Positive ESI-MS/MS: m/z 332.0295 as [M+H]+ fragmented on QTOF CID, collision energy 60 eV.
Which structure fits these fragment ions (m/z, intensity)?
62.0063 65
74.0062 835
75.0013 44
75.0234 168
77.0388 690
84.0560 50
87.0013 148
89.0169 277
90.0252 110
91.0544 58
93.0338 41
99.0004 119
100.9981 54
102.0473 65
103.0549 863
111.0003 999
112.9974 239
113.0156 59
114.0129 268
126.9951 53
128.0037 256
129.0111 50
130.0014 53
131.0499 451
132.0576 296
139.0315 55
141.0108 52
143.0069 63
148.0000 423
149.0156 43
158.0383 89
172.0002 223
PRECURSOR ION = C12H15ClN3O2S2+
FORMULA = C12H14ClN3O2S2
GROUPS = alcohol; aniline nitrogen; thioether; benzene ring; aryl chloride
NAME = 1-(4-chlorophenoxy)-3-{[5-(methylamino)-1,3,4-thiadiazol-2-yl]sulfanyl}propan-2-ol
SMILES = CNc1nnc(SCC(O)COc2ccc(Cl)cc2)s1
